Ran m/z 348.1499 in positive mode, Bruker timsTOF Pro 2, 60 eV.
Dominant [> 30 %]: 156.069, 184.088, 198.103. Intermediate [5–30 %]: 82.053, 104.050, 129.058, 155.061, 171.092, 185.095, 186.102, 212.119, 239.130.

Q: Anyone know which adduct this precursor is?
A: [M+H]+
Q: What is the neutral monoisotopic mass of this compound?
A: 347.1416
Q: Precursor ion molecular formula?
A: C16H22N5O2S+
Q: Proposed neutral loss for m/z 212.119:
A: C3H8N2O2S
Q: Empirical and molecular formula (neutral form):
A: C16H21N5O2S
Q: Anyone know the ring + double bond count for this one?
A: 9
Q: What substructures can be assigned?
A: sulfonamide, benzene ring, piperazine, pyrimidine
Q: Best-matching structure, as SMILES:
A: c1cc(N2CCN(S(=O)(=O)N(C)C)CC2)nc(-c2ccccc2)n1
Q: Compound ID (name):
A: N,N-dimethyl-4-(2-phenylpyrimidin-4-yl)piperazine-1-sulfonamide
